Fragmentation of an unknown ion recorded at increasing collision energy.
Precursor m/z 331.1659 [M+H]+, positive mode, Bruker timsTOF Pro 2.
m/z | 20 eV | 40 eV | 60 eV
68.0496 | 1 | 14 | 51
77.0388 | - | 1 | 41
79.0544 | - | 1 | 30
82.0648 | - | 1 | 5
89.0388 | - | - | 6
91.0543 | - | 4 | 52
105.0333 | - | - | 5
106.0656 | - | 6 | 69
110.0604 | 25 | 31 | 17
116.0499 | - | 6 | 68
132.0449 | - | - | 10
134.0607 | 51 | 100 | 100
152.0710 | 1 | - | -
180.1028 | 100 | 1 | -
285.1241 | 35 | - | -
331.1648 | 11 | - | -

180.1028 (C10H14NO2+) dominates at low energy and 134.0607 (C8H8NO+) at high energy.
- Fragment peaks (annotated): 285.1241 C16H17N2O3+, 180.1028 C10H14NO2+, 134.0607 C8H8NO+, 132.0449 C8H6NO+, 116.0499 C8H6N+, 110.0604 C6H8NO+, 106.0656 C7H8N+, 91.0543 C7H7+
- Formula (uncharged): C18H22N2O4
- Annotated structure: O=C(CCc1c(C)noc1C)N(C)c1ccccc1C(=O)OCC
